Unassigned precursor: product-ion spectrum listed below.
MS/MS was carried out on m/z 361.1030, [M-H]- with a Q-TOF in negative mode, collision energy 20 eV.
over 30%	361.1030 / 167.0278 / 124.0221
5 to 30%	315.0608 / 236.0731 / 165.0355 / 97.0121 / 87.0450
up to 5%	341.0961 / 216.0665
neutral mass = 362.1100
precursor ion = C18H18FN2O3S-
fragments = 341.0961 C18H17N2O3S-, 315.0608 C16H12FN2O2S-, 236.0731 C12H11FNO3-, 167.0278 C7H7N2OS-, 165.0355 C9H6FO2-, 124.0221 C6H6NS-, 87.0450 C4H7O2-
neutral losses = FH (hydrogen fluoride) to 341.0961, C2H6O (ethanol) to 315.0608
formula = C18H19FN2O3S
rdbe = 10
groups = ester; amide; benzene ring; thiazole; aryl fluoride
smiles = CCOC(=O)CC(NC(=O)c1scnc1C1CC1)c1ccc(F)cc1
